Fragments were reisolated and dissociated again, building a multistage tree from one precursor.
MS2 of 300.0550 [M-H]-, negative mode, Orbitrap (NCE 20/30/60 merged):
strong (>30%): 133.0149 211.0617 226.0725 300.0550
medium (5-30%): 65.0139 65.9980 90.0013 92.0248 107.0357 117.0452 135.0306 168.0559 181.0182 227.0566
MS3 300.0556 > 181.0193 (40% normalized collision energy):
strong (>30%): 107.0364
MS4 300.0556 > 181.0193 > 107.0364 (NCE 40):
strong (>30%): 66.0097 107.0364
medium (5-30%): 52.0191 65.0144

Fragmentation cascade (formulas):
C13H10N5O2S- -(C7H5NO)-> C6H5N4OS- -(C2H2OS)-> C4H3N4-
Question: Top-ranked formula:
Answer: C13H11N5O2S
Question: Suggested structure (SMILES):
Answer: NC(=O)CSc1nc2[nH]ncc2c(=O)n1-c1ccccc1
